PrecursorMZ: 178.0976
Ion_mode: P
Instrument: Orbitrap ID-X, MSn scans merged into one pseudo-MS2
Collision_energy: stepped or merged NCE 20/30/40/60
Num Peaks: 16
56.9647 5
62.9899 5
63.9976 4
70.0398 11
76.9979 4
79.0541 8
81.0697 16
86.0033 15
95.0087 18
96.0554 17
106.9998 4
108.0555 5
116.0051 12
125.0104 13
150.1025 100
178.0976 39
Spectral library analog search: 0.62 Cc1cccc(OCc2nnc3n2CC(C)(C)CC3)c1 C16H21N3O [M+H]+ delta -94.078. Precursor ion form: [M+H-H2O]+. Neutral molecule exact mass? 195.1008. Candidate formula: C9H13N3O2. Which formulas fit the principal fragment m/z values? 150.1025 C8H12N3+; 96.0554 C4H6N3+; 81.0697 C6H9+. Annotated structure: O=C(O)C1CCC(c2ncn[nH]2)CC1.
